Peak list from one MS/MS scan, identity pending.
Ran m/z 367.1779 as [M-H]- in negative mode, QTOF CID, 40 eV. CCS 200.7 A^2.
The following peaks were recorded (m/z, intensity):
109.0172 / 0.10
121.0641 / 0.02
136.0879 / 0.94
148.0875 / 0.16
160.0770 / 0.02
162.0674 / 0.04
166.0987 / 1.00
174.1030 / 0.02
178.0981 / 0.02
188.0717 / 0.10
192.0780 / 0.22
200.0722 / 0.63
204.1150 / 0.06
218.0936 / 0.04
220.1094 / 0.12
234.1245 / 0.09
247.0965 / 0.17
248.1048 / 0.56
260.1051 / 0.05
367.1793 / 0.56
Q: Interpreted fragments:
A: 248.1048 C12H14N3O3-, 247.0965 C15H11N4-, 220.1094 C11H14N3O2-, 200.0722 C12H10NO2-, 192.0780 C9H10N3O2-, 166.0987 C8H12N3O-, 148.0875 C8H10N3-, 136.0879 C7H10N3-
Q: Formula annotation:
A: C20H24N4O3
Q: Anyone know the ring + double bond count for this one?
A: 11
Q: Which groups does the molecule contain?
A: amide; lactam; benzene ring; pyrazole
Q: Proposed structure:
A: O=C(Nc1cc(C2CCOCC2)[nH]n1)C1CC(=O)N(Cc2ccccc2)C1
